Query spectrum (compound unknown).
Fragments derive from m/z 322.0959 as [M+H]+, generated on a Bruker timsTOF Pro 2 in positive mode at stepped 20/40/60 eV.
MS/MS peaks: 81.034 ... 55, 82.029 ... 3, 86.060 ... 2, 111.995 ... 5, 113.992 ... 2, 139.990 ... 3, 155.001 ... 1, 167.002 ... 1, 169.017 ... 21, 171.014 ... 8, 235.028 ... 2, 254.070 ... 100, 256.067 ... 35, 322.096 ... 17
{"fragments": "254.070 C11H13ClN3O2+; 169.017 C7H6ClN2O+; 111.995 C5H3ClN+; 81.034 C5H5O+", "formula": "C15H16ClN3O3", "smiles": "o1cccc1CNc1ncc(C(=O)N2CCOCC2)cc1Cl"}
